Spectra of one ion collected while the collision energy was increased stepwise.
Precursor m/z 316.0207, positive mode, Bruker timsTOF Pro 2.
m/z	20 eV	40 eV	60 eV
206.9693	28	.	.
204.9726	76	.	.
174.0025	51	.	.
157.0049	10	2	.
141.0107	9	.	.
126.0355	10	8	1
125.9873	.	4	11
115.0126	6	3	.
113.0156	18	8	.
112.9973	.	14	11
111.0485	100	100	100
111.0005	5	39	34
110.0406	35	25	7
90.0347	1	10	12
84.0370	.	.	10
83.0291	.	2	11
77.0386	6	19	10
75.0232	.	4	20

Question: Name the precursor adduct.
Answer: [M+H]+
Question: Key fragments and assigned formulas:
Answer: 204.9726 C7H6ClO3S+, 174.0025 C6H5FNO2S+, 125.9873 C6H3ClO+, 113.0156 C6H6Cl+, 110.0406 C6H5FN+, 77.0386 C6H5+, 75.0232 C6H3+
Question: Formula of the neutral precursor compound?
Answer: C13H11ClFNO3S
Question: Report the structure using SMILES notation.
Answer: COc1ccc(Cl)cc1S(=O)(=O)Nc1ccccc1F
